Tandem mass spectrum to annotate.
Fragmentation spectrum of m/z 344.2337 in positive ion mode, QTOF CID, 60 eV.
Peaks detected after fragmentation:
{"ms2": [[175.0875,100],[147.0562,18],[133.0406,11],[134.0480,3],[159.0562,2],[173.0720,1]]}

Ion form [M+H]+; neutral M computed as 344.2337 - 1.0073 = 343.2264.
formula_candidates=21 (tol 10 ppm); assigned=C20H29N3O2; error=+1.3 ppm; rdbe=8
Proposed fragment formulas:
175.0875 C10H11N2O+, loss of C10H19NO
147.0562 C8H7N2O+, loss of C12H23NO
134.0480 C7H6N2O+, loss of C13H24NO
133.0406 C7H5N2O+, loss of C13H25NO
Substructures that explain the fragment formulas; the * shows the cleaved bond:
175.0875 *C(=O)Nc1cnc2c(c1)CCCC2
So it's O=C(Nc1cnc2c(c1)CCCC2)N1CCC(O)C(C2CCCC2)C1, which fits C20H29N3O2.
